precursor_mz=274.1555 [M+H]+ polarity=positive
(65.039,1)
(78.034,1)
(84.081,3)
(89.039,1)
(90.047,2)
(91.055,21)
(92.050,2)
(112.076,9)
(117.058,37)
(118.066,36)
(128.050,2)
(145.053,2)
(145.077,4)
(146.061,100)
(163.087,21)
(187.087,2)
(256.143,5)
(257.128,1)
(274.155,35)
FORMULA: C15H19N3O2
GROUPS: amide; lactam; pyridine
SMILES: CC1NC(=O)CCC1NC(=O)c1cccnc1C1CC1
INSTRUMENT: Bruker timsTOF Pro 2
COLLISION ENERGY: 20/40/60 eV combined
CCS: 166.5
